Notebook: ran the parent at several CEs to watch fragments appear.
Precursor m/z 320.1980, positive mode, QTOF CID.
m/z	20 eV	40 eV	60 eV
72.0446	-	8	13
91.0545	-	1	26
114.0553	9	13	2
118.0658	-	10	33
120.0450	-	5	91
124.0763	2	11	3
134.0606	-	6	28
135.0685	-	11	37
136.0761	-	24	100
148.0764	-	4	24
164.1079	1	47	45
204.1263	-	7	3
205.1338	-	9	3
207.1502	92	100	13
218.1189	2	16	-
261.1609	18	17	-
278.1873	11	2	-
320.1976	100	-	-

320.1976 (C17H26N3O3+) dominates at low energy and 136.0761 (C8H10NO+) at high energy.
adduct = [M+H]+
formula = C17H25N3O3
smiles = CCOc1ccccc1N1CCN(C(=O)CCNC(C)=O)CC1
